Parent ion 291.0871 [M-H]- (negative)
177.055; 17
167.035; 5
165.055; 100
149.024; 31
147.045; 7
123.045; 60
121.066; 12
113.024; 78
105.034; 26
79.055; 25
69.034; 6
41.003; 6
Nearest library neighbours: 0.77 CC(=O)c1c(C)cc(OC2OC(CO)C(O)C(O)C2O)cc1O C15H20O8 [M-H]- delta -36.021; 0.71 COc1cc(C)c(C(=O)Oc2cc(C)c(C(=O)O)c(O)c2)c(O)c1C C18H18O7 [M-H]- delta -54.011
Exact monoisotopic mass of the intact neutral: 292.0947
Deduce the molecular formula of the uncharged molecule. C15H16O6
Parent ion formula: C15H15O6-
Biosynthetic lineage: Polyketides / Phloroglucinols
Identify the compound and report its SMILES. CC(=O)c1cc(C)c(O)c(CC2=C(O)C(C)OC2=O)c1O
Record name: Peniphenone D
In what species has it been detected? Penicillium dipodomyicola
MS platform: Orbitrap ID-X
Collision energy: NCE 60%
